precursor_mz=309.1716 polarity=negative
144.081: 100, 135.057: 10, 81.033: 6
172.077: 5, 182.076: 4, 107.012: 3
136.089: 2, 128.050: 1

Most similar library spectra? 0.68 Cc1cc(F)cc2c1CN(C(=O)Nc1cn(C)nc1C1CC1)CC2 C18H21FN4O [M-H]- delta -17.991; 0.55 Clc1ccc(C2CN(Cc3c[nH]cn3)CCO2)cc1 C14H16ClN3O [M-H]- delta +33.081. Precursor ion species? [M-H]-. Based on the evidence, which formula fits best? C18H22N4O. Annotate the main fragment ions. 172.077 C11H10NO-, 144.081 C10H10N-, 135.057 C7H7N2O-, 81.033 C5H5O-. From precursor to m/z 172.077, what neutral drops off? C7H11N3. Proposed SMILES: CCC1c2ccccc2CN1C(=O)Nc1cnn(CC2CC2)c1. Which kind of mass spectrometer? Bruker timsTOF Pro 2. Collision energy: 40 eV. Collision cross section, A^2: 185.6.
